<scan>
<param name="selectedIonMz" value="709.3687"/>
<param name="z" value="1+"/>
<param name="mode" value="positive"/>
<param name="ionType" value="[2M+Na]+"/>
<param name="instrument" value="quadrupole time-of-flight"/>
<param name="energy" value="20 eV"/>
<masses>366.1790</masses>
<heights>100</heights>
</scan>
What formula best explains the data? C19H25N3O3.
